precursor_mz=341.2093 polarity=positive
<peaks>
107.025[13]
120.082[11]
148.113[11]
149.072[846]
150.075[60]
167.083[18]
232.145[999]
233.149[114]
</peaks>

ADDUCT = [M+H]+
FORMULA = C18H24N6O
FRAGMENTS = 232.145 C13H18N3O+; 149.072 C8H9N2O+
GROUPS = amide, pyrrolidine, imidazole
SMILES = C1CC1c1cn(CC2CCCN2C(=O)c2cn3c(n2)CCCC3)nn1
INSTRUMENT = Bruker timsTOF Pro 2
COLLISION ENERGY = 40 eV
CCS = 181.4
